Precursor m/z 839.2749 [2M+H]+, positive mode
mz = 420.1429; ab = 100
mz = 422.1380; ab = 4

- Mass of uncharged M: 419.1337
- From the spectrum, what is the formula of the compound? C20H25N3O3S2
- MS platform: Bruker timsTOF Pro 2
- CE: 40 eV
- Collision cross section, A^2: 287.1
